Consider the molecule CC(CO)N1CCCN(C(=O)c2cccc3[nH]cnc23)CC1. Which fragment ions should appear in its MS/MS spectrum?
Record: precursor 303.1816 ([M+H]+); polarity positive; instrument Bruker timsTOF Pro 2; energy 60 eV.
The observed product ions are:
m/z:90.034 | relInt:0.28; m/z:117.045 | relInt:1.00; m/z:135.056 | relInt:0.02; m/z:144.056 | relInt:0.07; m/z:145.042 | relInt:0.59
Collision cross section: 167.8
